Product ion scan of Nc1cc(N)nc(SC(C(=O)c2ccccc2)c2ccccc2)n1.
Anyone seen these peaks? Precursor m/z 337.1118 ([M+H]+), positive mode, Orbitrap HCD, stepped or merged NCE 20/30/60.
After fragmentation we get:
dominant, >30%	152.0616	165.0695	167.0853	195.0804	337.1114
intermediate, 5-30%	84.0553	166.0773	199.0977
minor, <5%	105.0333	142.0307	143.0385	319.1011
